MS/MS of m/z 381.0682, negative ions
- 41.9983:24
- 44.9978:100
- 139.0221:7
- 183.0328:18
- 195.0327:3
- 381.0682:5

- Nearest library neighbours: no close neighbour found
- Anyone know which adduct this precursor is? [M+HCOO]-
- What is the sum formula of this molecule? C16H17ClN2O2S
- Main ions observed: 183.0328 C8H8ClN2O-, 139.0221 C7H7OS-, 41.9983 CNO-
- Key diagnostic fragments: 41.9983 = cyanate
- Deduced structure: CC(=O)c1ccc(CCNC(=O)NCc2ccc(Cl)cc2)s1
- Instrument: Orbitrap ID-X, MSn scans merged into one pseudo-MS2
- Collision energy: merged NCE 15/20/40/60
